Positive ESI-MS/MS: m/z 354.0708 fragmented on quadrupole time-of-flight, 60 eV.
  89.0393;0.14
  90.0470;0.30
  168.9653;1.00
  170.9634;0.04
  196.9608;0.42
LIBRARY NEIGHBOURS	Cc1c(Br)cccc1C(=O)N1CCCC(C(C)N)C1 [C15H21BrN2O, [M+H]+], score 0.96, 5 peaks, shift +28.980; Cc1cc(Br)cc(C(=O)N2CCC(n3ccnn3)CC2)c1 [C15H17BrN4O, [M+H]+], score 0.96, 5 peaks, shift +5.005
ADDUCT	[M+H]+
FORMULA	C16H20BrNO3
FRAGMENTS	196.9608 C8H6BrO+; 168.9653 C7H6Br+; 90.0470 C7H6+; 89.0393 C7H5+
SMILES	c1(Br)ccc(C(=O)N2CCCC(CCC(=O)O)C2)c(C)c1
